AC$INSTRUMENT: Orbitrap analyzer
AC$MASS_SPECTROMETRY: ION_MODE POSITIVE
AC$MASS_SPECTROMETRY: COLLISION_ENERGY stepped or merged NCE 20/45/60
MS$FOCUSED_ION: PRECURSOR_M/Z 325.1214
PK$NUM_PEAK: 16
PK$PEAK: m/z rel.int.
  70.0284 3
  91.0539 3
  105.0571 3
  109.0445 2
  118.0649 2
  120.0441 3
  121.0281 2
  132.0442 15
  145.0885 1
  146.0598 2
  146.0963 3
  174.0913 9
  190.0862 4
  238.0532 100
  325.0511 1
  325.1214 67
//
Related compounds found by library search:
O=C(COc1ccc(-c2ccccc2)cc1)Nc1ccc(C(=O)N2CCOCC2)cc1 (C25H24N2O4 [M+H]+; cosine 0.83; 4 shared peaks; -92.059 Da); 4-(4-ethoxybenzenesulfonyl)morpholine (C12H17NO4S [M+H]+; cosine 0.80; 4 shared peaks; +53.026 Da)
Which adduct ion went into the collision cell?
[M+H]+
neutral_monoisotopic_mass:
324.1144
Candidate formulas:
C15H20N2O4S (-0.8 ppm), C15H26ClFS2 (-2.2 ppm), C15H17F5O2 (-2.3 ppm), C17H21ClO4 (+4.0 ppm); 29 CHNOPSFCl formulas within 5 ppm
Determine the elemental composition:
C15H20N2O4S
Formula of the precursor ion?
C15H21N2O4S+
Unsaturation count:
7
Identify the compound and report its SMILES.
O=C(c1ccc(N2CCCCS2(=O)=O)cc1)N1CCOCC1
